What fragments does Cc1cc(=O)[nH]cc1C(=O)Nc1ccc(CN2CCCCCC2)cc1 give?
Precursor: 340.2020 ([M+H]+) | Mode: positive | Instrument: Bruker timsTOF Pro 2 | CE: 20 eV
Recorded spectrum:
peak_mz:
100.113, 106.066, 136.040, 241.098, 340.203
INTENSITY:
0.10, 0.37, 0.19, 1.00, 0.10
assignment:
C6H14N+, C7H8N+, C7H6NO2+, C14H13N2O2+, C20H26N3O2+
